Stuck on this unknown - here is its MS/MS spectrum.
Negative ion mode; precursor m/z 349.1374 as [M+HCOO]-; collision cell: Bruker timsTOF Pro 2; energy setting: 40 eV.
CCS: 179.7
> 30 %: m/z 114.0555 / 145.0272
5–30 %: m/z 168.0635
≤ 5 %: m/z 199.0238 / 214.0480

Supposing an [M+HCOO]- ion, M works out to 349.1374 - 44.9982 = 304.1392 Da.
How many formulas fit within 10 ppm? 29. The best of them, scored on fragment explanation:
C12H16N8O2 -1.4 ppm, 100%
C14H19F3N2O2 -2.2 ppm, 100%
C11H20N4O6 +3.0 ppm, 100%
C10H21N6O3P -6.8 ppm, 100%
C12H21FN4O2S +7.5 ppm, 100%
No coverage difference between C14H19F3N2O2 and C12H16N8O2 was observed; formula = C14H19F3N2O2 (-2.2 ppm, RDBE 5).
Formulas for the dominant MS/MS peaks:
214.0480 C10H7F3NO-, loss of C5H13NO3
168.0635 C9H8F2N-, loss of C6H12FNO4
145.0272 C7H4F3-, loss of C8H16N2O4
114.0555 C5H8NO2-, loss of C10H12F3NO2
Assigned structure CCC(CO)NC(=O)NC(C)c1ccc(C(F)(F)F)cc1; molecular formula C14H19F3N2O2.
